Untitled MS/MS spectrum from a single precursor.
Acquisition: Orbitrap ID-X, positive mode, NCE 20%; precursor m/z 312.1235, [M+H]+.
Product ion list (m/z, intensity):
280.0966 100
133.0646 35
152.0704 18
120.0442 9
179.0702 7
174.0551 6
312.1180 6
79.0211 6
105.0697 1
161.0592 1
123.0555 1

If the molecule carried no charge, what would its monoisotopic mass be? 311.1158. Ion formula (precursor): C18H18NO4+. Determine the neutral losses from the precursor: CH4O (methanol) to 280.0966. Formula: C18H17NO4. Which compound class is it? Benzenoids / Benzene and substituted derivatives. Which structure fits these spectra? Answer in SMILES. COC(=O)c1ccccc1NC(=O)C1COc2ccccc2C1.
